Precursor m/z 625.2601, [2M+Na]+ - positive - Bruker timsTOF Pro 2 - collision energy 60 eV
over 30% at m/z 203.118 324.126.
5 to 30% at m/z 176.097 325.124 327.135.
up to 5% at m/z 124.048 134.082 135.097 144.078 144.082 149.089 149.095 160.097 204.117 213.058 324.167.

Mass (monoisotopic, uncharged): 301.1348. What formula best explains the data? C14H23NO4S. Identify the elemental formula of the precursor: C28H46N2NaO8S2+. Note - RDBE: 4. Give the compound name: N-(1-hydroxybutan-2-yl)-3-methyl-4-propoxybenzene-1-sulfonamide. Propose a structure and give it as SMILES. CCCOc1ccc(S(=O)(=O)NC(CC)CO)cc1C.
